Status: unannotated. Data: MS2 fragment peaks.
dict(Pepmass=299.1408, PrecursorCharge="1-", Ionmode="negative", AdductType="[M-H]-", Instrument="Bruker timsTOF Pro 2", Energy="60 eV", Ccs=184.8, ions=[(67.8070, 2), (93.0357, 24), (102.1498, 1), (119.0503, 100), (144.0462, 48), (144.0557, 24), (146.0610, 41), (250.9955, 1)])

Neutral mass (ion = [M-H]-): 299.1408 + 1.0073 = 300.1481 Da.
32 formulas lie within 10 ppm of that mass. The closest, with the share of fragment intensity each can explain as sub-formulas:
C10H20N8OS 0.0 ppm, 98%
C14H21FN2O4 -1.5 ppm, 98%
C17H20N2O3 +2.3 ppm, 98%
C11H21N6O2P +5.7 ppm, 98%
Fragment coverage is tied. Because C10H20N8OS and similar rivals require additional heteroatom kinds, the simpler C17H20N2O3 is chosen (+2.3 ppm; RDBE 9).
Given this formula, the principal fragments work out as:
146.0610 C9H8NO-, loss of C8H11NO2
144.0462 C9H6NO-, loss of C8H13NO2
119.0503 C8H7O-, loss of C9H12N2O2
93.0357 C6H5O-, loss of C11H14N2O2
Answer: N-[1-(3-oxo-3,4-dihydro-2H-1,4-benzoxazin-6-yl)ethyl]cyclohex-3-ene-1-carboxamide; C17H20N2O3; CC(NC(=O)C1CC=CCC1)c1ccc2c(c1)NC(=O)CO2
